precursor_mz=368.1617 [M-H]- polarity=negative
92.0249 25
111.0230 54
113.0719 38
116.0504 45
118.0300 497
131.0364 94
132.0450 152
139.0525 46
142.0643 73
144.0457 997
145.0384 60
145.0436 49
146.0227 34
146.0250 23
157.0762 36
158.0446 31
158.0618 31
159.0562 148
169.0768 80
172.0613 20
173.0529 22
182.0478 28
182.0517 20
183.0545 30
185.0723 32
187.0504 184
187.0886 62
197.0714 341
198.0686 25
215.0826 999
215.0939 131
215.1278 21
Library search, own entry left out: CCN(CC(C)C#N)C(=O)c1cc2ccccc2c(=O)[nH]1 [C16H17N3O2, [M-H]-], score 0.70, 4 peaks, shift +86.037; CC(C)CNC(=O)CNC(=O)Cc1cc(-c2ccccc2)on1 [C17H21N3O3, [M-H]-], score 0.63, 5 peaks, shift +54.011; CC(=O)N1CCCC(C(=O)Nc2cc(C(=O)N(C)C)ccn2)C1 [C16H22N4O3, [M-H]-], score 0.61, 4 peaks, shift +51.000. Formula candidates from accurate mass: C20H23N3O4 (+0.3 ppm), C18H25F2N3OS (+0.9 ppm), C10H24FN9O3S (-4.6 ppm), C10H21F6N7O (-6.0 ppm); 65 CHNOPSFCl formulas within 10 ppm. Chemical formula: C20H23N3O4. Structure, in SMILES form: CCOc1ccccc1C(=O)N1CCCC1C(=O)NCc1ccc(O)nc1. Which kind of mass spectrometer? Bruker timsTOF Pro 2. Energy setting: 60 eV. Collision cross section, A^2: 191.3.
